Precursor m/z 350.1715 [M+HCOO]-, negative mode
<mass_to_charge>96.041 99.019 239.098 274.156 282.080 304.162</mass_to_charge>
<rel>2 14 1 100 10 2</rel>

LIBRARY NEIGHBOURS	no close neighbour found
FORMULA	C16H23N3O3
NAME	[3-hydroxy-1-(4-methyl-4-phenylpiperidin-1-yl)-1-oxopropan-2-yl]urea
SMILES	CC1(c2ccccc2)CCN(C(=O)C(CO)NC(N)=O)CC1
INSTRUMENT	Bruker timsTOF Pro 2
COLLISION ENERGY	20 eV
CCS	195.1
